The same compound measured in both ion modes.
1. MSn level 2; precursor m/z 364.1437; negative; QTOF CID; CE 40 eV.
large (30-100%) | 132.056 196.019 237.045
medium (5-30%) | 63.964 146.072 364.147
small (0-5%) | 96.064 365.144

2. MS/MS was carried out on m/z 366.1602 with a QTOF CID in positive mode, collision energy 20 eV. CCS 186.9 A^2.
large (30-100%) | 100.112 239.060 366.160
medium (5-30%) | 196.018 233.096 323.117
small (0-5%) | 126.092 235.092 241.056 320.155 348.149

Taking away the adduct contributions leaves 365.1510 from 364.1437 as [M-H]-; 365.1529 from 366.1602 as [M+H]+.
So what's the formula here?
C16H23N5O3S
Q: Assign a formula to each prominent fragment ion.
from the [M-H]- precursor, 237.045 C9H9N4O2S-, 132.056 C7H6N3-, 63.964 O2S-
Name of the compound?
1-methyl-N-[1-(2-methylpiperidin-1-yl)-1-oxopropan-2-yl]-1H-pyrazolo[3,4-b]pyridine-5-sulfonamide
Tentative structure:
CC(NS(=O)(=O)c1cnc2c(cnn2C)c1)C(=O)N1CCCCC1C
